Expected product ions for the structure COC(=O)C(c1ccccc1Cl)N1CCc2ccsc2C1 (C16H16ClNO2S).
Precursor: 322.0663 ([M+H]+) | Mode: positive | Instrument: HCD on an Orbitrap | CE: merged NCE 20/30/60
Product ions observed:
45.0333	11	C2H5O+
125.0151	34	C7H6Cl+
152.0262	25	C8H7ClN+
155.0259	100	C8H8ClO+
183.0208	16	C9H8ClO2+
184.0524	88	C9H11ClNO+
212.0473	91	C10H11ClNO2+
322.0666	19	C16H17ClNO2S+
